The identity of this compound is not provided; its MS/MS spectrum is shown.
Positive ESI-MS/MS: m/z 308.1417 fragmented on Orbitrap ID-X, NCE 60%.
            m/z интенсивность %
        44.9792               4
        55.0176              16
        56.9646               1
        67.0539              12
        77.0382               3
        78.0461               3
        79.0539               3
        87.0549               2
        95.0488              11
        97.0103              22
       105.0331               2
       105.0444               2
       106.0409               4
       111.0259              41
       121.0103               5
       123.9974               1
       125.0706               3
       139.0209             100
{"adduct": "[M+H]+", "formula": "C15H21N3O2S", "smiles": "CCc1ccsc1C(=O)N1CCC(N2CCNC2=O)CC1"}
